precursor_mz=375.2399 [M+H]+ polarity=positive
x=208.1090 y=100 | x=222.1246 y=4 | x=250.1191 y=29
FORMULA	C20H30N4O3
PRECURSOR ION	C20H31N4O3+
FRAGMENTS	250.1191 C12H16N3O3+; 222.1246 C11H16N3O2+; 208.1090 C10H14N3O2+
GROUPS	amide; morpholine; pyrimidine
SMILES	Cc1nc(N2CCOCC2)[nH]c(=O)c1CCC(=O)N(C1CC1)C(C)C1CC1
INSTRUMENT	Bruker timsTOF Pro 2
COLLISION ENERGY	40 eV
CCS	200.4
